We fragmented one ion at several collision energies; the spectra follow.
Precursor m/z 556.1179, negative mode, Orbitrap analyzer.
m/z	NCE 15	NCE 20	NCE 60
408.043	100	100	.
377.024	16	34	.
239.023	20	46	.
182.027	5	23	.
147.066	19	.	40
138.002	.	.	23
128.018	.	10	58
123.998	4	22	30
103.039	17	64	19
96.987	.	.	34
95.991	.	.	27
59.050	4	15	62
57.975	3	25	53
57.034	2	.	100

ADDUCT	[M-H]-
FRAGMENTS	147.066 C6H11O4-, 138.002 C6H4NOS-, 123.998 C4H2N3S-, 103.039 C4H7O3-, 96.987 C3HN2S-, 95.991 C4H2NS-, 59.050 C3H7O-, 57.975 CNS-
FORMULA	C21H27N5O9S2
SMILES	COCC1=C(C(=O)OC(C)OC(=O)OC(C)C)N2C(=O)C(NC(=O)C(=NOC)c3csc(N)n3)C2SC1
NAME	cefpodoxime proxetil
